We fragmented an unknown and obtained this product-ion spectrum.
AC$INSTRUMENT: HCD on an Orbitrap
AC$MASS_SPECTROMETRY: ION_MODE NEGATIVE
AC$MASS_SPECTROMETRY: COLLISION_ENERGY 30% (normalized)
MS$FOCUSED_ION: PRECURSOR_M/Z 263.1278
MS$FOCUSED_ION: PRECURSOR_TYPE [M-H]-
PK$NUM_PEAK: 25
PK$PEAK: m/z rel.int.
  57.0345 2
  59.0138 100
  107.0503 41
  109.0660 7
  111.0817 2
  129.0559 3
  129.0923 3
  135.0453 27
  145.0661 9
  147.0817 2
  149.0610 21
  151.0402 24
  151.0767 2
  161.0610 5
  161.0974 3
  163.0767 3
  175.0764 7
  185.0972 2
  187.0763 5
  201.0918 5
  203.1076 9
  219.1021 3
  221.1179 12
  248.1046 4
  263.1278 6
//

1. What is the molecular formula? C15H20O4
2. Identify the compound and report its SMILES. Cc1ccc(C(C)(O)C(=O)C=CC(C)(C)O)c(O)c1
3. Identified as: Ligustiphenol
